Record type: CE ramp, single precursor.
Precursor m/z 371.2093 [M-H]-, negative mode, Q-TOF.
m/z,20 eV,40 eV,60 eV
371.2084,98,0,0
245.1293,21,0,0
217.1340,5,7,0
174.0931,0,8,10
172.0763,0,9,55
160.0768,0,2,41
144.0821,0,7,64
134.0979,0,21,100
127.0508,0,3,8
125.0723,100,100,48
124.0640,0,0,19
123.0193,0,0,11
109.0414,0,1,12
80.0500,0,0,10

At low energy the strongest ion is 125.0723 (C6H9N2O-), but at high energy 134.0979 (C9H12N-) outgrows it.
{"formula": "C20H28N4O3", "smiles": "Cc1cc(C)c(NC(=O)CN(C)CC(=O)Nc2cc(C(C)C)no2)c(C)c1"}
